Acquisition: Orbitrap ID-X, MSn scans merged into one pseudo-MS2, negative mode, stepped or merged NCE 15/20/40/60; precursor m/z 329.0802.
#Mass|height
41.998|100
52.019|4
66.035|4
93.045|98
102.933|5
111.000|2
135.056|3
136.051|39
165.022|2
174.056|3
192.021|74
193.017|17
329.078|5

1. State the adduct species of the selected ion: [M-H]-
2. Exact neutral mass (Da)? 330.0884
3. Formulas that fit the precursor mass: C9H12ClFN10O (+2.0 ppm), C15H15N4O3P (-2.1 ppm), C16H15ClN4O2 (-2.7 ppm), C9H20ClFN6S2 (+3.4 ppm); 44 CHNOPSFCl formulas within 5 ppm
4. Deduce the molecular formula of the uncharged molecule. C16H15ClN4O2
5. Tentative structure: O=C(Nc1cccnc1)NC1CC(=O)N(c2ccc(Cl)cc2)C1
